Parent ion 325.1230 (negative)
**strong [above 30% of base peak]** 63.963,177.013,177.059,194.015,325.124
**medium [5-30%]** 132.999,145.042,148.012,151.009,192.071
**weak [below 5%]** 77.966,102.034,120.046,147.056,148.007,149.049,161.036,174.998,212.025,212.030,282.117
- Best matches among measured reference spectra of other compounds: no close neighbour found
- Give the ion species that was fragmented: [M-H]-
- What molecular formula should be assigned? C15H22N2O4S
- Compound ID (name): 3-{[(4-methyloxan-4-yl)methanesulfonamido]methyl}benzamide
- What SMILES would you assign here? CC1(CS(=O)(=O)NCc2cccc(C(N)=O)c2)CCOCC1
- Instrument: Bruker timsTOF Pro 2
- Which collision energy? 40 eV
- Collision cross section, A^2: 178.4
